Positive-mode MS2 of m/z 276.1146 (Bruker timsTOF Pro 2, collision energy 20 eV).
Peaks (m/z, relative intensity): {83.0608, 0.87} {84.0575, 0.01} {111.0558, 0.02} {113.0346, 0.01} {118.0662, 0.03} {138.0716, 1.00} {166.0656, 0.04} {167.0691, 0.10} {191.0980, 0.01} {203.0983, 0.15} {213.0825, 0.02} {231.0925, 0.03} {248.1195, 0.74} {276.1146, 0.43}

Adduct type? [M+H]+. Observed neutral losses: CO (carbon monoxide) to 248.1195. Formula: C14H14FN3O2. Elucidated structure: N#CCCC1NC(=O)C(Cc2cccc(F)c2)NC1=O.
